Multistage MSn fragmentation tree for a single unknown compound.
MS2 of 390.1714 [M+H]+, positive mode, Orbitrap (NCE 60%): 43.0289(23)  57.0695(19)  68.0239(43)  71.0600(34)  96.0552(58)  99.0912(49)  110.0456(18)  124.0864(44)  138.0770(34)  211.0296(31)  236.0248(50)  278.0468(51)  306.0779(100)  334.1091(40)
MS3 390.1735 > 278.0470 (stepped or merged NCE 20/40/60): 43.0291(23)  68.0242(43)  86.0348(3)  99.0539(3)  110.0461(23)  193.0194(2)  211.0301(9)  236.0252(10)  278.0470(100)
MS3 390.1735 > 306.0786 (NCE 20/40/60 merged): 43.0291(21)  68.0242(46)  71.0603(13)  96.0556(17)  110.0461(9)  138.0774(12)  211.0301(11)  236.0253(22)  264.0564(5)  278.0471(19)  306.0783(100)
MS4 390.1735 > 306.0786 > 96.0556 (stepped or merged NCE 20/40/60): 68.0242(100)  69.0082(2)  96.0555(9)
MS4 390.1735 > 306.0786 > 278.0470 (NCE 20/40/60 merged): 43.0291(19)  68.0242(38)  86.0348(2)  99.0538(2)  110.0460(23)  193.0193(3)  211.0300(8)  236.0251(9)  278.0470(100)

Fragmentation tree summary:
C14H22F6N5O+ -(C6H12)-> C8H10F6N5O+ -(C2H4)-> C6H6F6N5O+
Q: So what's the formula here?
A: C14H21F6N5O
Q: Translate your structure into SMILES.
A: CCC(C)Nc1nc(OC(C(F)(F)F)C(F)(F)F)nc(N(CC)CC)n1
